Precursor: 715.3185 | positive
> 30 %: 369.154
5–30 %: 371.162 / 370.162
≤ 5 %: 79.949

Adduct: [2M+Na]+
Neutral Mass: 346.1641
Formula: C17H22N4O4
Instrument: Bruker timsTOF Pro 2
Collision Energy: 60 eV
Ccs: 254.8
